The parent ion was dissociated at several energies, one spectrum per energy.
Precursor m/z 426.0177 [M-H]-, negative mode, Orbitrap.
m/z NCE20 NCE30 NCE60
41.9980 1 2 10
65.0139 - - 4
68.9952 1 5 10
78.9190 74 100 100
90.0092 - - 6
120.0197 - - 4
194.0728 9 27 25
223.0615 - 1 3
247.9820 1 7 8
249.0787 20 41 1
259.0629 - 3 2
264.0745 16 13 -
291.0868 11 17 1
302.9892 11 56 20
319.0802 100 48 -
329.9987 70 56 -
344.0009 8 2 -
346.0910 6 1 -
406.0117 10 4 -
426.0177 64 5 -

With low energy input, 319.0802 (C15H10F3N4O-) is the prominent product ion; with high energy input, 78.9190 (Br-) is.
What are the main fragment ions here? 406.0117 C16H11BrF2N5O-, 329.9987 C13H9BrN5O-, 319.0802 C15H10F3N4O-, 302.9892 C12H8BrN4O-, 291.0868 C14H10F3N4-, 264.0745 C13H9F3N3-, 249.0787 C14H9N4O-, 78.9190 Br-
What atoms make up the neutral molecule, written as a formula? C16H13BrF3N5O
Elucidated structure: n1c(C(=O)NCC#N)c(Br)c2n1C(C(F)(F)F)CC(c1ccccc1)N2
